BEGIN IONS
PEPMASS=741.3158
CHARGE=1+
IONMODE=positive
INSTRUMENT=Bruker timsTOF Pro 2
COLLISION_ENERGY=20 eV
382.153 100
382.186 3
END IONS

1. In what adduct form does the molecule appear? [2M+Na]+
2. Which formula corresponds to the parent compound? C19H22FN3O3
3. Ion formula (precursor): C38H44F2N6NaO6+
